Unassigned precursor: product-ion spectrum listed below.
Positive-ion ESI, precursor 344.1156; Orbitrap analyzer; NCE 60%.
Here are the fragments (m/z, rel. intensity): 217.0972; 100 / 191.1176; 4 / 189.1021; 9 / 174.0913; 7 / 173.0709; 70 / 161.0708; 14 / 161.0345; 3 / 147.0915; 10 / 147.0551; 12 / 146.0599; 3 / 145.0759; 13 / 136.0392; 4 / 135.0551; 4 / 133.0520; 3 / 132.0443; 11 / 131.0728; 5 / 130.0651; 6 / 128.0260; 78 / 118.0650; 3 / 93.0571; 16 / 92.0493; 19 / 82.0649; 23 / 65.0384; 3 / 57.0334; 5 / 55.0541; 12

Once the [M+H]+ adduct is accounted for, M = 344.1156 - 1.0073 = 343.1083 Da.
Of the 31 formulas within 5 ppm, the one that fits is C18H18ClN3O2 (-1.3 ppm, RDBE 11).
Going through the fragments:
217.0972 C12H13N2O2+, loss of C6H6ClN
173.0709 C10H9N2O+, loss of C8H10ClNO
128.0260 C6H7ClN+, loss of C12H12N2O2
92.0493 C6H6N+, loss of C12H13ClN2O2
82.0649 C5H8N+, loss of C13H11ClN2O2
The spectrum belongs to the C18H18ClN3O2 compound O=C(Nc1cccc(N2CCCCC2=O)c1)Nc1ccccc1Cl.
